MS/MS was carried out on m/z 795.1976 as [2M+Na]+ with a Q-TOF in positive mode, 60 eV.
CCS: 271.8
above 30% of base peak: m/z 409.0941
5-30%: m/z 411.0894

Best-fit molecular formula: C20H19ClN2O4. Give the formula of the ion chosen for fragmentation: C40H38Cl2N4NaO8+.
